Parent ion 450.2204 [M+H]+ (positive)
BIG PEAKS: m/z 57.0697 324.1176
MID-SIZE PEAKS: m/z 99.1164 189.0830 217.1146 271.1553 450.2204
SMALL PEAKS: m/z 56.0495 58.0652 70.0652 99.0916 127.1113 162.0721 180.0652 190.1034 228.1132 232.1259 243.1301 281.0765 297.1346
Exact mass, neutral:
449.2148
Which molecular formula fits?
C23H32FN3O3S
Exercise: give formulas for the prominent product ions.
324.1176 C15H19FN3O2S+, 99.1164 C7H15+, 57.0697 C4H9+
Structure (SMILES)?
CCCC(CCC)C(=O)N1CCCN(C2=NS(=O)(=O)C(c3ccc(F)cc3)=C2C)CC1
Which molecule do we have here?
1-{4-[5-(4-FLUOROPHENYL)-4-METHYL-1,1-DIOXIDO-3-ISOTHIAZOLYL]-1,4-DIAZEPAN-1-YL}-2-PROPYL-1-PENTANONE
Which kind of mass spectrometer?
Orbitrap ID-X
Collision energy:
NCE 20/30/60 merged
